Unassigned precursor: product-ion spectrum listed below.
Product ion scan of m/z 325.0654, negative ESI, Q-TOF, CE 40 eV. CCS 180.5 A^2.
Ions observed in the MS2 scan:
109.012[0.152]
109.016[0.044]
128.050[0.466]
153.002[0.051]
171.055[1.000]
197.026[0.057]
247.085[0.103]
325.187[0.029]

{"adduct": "[M-H]-", "precursor_ion": "C17H13N2O3S-", "formula": "C17H14N2O3S", "rdbe": "12", "groups": "carboxylic acid; amide; benzene ring; pyridine; thiophene", "smiles": "C(CC(=O)O)(NC(=O)c1ccc2ncccc2c1)c1cccs1"}
